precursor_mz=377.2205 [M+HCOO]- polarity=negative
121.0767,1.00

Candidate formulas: C15H29FN4O3 (-0.2 ppm), C18H28N4O2 (+3.2 ppm), C15H32N4O2S (-6.9 ppm); 14 CHNOPSFCl formulas within 10 ppm. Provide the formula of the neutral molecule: C18H28N4O2. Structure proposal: Cc1ccc(NC(=O)NC2CCN(C(=O)CC(C)C)CC2)c(C)n1. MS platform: Bruker timsTOF Pro 2. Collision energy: 60 eV. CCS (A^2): 203.5.
